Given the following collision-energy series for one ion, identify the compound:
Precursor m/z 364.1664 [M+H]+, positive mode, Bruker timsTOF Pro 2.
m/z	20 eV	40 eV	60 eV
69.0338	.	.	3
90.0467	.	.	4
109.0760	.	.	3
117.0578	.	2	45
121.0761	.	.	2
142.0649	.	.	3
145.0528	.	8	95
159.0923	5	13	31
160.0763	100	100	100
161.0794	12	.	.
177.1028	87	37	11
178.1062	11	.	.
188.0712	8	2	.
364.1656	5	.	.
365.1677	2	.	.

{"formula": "C21H21N3O3", "smiles": "COc1ccc2[nH]cc(CC(=O)Nc3ccccc3N3CCCC3=O)c2c1", "name": "2-(5-methoxy-1H-indol-3-yl)-N-[2-(2-oxopyrrolidin-1-yl)phenyl]acetamide"}
